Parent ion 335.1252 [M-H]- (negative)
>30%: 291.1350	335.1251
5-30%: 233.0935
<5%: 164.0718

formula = C16H20N2O6
precursor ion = C16H19N2O6-
neutral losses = CO2 (carbon dioxide) to 291.1350
groups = carboxylic acid; amide; pyridine; morpholine
smiles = O=C(O)CC1COCCN1C(=O)c1ccnc(OC2CCOC2)c1
instrument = Bruker timsTOF Pro 2
collision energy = 20 eV
ccs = 178.2
